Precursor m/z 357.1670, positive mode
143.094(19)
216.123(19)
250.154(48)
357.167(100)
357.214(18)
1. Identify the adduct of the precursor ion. [M+Na]+
2. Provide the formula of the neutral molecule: C19H26O5
3. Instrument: Orbitrap ID-X
4. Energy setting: 20% (normalized)
